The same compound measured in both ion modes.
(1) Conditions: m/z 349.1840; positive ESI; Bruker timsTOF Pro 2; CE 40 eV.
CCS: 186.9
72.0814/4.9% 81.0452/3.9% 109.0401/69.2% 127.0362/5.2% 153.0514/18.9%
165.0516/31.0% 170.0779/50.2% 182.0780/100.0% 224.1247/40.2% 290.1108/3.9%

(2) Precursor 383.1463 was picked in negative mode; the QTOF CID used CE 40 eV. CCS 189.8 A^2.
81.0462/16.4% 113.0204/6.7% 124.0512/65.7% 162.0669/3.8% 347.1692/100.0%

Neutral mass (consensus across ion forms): 348.1767 from 349.1840 as [M+H]+, 348.1769 from 383.1463 as [M+Cl]-
Formula	C18H22F2N4O
Fragments	from the [M+Cl]- precursor, 347.1692 C18H21F2N4O-; 162.0669 C8H8N3O-; 124.0512 C5H6N3O-; 113.0204 C6H3F2-; 81.0462 C4H5N2-
Smiles	Cc1nc(C(=O)NC2CCN(C(C)C)C2c2ccc(F)c(F)c2)c[nH]1
